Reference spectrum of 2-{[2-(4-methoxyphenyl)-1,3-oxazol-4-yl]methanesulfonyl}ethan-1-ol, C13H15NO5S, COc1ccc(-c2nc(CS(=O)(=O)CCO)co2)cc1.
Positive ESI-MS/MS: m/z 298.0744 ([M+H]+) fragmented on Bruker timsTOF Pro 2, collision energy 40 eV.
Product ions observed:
productMz = np.array([103.054, 105.070, 118.042, 133.065, 134.064, 145.052, 160.076, 189.079])
intensity = np.array([4, 3, 13, 100, 17, 3, 9, 7])
ann = ["", "", "", "", "", "C9H7NO+", "C10H10NO+", "C11H11NO2+"]
CCS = 165.4
